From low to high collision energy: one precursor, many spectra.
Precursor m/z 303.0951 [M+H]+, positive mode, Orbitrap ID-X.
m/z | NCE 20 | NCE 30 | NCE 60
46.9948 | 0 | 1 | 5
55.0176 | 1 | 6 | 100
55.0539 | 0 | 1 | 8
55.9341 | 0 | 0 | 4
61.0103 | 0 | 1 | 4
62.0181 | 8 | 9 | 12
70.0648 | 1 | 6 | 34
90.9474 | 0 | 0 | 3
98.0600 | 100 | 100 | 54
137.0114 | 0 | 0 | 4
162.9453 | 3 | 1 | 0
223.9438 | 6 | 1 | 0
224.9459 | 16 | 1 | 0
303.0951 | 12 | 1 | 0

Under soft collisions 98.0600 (C5H8NO+) leads; under hard collisions 55.0176 (C3H3O+) leads.
1. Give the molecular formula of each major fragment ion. 98.0600 C5H8NO+, 70.0648 C4H8N+, 55.0176 C3H3O+
2. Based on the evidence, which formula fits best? C13H13F3N2O3
3. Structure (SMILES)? O=C1CCCC(C(=O)Nc2ccc(OC(F)F)c(F)c2)N1
